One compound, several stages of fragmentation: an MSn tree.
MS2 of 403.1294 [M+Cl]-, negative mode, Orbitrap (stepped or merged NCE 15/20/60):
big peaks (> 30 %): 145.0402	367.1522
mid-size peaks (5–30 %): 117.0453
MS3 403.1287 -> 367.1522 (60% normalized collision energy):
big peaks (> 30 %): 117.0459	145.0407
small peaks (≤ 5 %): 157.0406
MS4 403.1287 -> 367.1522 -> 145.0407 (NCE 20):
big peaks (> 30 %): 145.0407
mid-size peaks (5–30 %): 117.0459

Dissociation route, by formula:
C18H20ClN6O3- -(ClH)-> C18H19N6O3- -(C10H14N4O2)-> C8H5N2O-
formula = C18H20N6O3
smiles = O=C(C(O)C(O)c1nc2ccccc2[nH]1)N1CCN(c2ncccn2)CC1
